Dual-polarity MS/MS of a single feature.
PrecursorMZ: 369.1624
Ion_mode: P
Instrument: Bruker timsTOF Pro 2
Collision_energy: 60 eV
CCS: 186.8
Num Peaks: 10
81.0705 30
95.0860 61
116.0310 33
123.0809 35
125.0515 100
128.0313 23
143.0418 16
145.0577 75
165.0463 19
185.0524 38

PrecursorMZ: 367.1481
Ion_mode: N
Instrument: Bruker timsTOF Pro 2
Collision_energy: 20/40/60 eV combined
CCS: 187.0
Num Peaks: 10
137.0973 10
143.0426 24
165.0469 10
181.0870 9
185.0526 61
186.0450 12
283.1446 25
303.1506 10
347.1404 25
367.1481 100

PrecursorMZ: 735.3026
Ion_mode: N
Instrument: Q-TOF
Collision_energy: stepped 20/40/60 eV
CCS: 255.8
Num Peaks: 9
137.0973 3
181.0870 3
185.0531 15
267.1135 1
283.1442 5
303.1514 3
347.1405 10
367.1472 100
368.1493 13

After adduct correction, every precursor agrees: 368.1551 from 369.1624 as [M+H]+, 368.1554 from 367.1481 as [M-H]-, 368.1549 from 735.3026 as [2M-H]-.
1. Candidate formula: C18H22F2N2O4
2. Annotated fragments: from the [M+H]+ precursor, 185.0524 C8H7F2N2O+, 145.0577 C6H7F2N2+, 125.0515 C6H6FN2+, 123.0809 C8H11O+, 95.0860 C7H11+
3. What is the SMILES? CC(=O)Nc1cc(NC(=O)CC2(CC(=O)O)CCCCC2)c(F)cc1F
